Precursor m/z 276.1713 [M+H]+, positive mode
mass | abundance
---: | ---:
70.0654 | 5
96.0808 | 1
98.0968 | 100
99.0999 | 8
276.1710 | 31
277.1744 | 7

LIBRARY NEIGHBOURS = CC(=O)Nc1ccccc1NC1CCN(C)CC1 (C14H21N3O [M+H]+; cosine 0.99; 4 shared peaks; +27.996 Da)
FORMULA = C15H21N3O2
PRECURSOR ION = C15H22N3O2+
SMILES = C1CCCCN1CC(=O)Nc1cccc(C(=O)NC)c1
INSTRUMENT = Bruker timsTOF Pro 2
COLLISION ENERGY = 20/40/60 eV combined
CCS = 170.3
